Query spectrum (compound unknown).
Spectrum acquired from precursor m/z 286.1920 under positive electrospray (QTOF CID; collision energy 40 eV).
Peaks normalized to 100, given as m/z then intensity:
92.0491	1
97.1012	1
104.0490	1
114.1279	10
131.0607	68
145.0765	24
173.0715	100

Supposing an [M+H]+ ion, M works out to 286.1920 - 1.0073 = 285.1847 Da.
Exam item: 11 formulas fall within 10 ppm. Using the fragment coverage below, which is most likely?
C9H25ClFN7 +1.1 ppm, 54%
C17H23N3O +2.1 ppm, 99%
C7H21F2N9O +3.5 ppm, 55%
Best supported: C17H23N3O, mass error +2.1 ppm, RDBE 8.
Fragment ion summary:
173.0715 C10H9N2O+, loss of C7H15N
145.0765 C9H9N2+, loss of C8H15NO
131.0607 C8H7N2+, loss of C9H17NO
114.1279 C7H16N+, loss of C10H8N2O
Annotated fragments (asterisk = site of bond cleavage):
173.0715 *C(=O)CCc1nc2ccccc2[nH]1
145.0765 *CCc1nc2ccccc2[nH]1
131.0607 *Cc1nc2ccccc2[nH]1
114.1279 *N1CCCCC1CC
Output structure CCC1CCCCN1C(=O)CCc1nc2ccccc2[nH]1, formula C17H23N3O.
Spatial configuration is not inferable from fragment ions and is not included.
